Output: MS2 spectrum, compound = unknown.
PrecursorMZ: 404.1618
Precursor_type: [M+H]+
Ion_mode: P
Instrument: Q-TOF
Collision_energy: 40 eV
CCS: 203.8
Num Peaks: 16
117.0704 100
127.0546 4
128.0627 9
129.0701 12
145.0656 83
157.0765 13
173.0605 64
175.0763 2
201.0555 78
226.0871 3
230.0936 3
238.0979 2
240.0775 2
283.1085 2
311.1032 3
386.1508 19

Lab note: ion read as [M+H]+, so M = 404.1618 - 1.0073 = 403.1545 Da.
Formula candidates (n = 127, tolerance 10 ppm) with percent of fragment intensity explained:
C20H22FN3O5 +0.4 ppm, 100%
C16H21N9O2S +1.6 ppm, 100%
C23H21N3O4 +3.3 ppm, 100%
Coverage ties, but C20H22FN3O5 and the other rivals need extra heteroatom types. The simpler C23H21N3O4 is right (+3.3 ppm; RDBE 15).
How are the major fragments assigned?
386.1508 C23H20N3O3+, loss of water (H2O)
201.0555 C12H9O3+, loss of C11H13N3O
173.0605 C11H9O2+, loss of C12H13N3O2
157.0765 C10H9N2+, loss of C13H13NO4
145.0656 C10H9O+, loss of C13H13N3O3
129.0701 C10H9+, loss of C13H13N3O4
128.0627 C10H8+, loss of C13H14N3O4
127.0546 C10H7+, loss of C13H15N3O4
117.0704 C9H9+, loss of C14H13N3O4
Possible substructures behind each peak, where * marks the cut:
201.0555 *C(=O)c1cc(=O)c2cc(CC)ccc2o1
173.0605 *c1cc(=O)c2cc(CC)ccc2o1
The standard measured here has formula C23H21N3O4 and structure Cc1c(NC(=O)c2cc(=O)c3cc(CC)ccc3o2)c(=O)n(-c2ccccc2)n1C.
